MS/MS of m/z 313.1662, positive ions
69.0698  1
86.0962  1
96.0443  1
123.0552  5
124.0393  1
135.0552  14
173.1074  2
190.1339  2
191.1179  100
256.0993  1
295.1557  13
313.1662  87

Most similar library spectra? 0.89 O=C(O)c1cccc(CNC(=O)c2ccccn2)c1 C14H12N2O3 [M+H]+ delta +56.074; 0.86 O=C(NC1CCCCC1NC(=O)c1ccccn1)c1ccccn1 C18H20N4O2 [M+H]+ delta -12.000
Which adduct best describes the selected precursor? [M+H]+
Best-fit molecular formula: C17H20N4O2
Characteristic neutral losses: H2O (water) to 295.1557
Can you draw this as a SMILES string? O=C(NCCCCCNC(=O)c1ccccn1)c1ccccn1
Instrument: Orbitrap ID-X
Which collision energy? NCE 20
